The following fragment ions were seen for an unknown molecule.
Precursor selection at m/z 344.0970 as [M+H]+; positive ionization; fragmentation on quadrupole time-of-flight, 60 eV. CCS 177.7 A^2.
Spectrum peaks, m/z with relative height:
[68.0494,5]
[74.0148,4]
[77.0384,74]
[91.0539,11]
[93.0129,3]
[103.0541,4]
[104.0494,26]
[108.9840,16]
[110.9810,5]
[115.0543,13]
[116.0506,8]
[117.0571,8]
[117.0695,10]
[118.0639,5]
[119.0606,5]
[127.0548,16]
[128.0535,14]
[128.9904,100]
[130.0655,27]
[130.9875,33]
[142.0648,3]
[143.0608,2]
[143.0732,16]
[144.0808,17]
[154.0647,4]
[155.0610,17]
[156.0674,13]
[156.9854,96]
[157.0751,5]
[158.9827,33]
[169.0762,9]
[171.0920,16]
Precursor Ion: C18H16ClFN3O+
Fragments: 156.9854 C7H3ClFO+; 128.9904 C6H3ClF+; 77.0384 C6H5+
Formula: C18H15ClFN3O
Rdbe: 12
Groups: amide, benzene ring, pyrazole, aryl fluoride, aryl chloride
Smiles: O=C(NCCc1cnn(-c2ccccc2)c1)c1cc(Cl)ccc1F
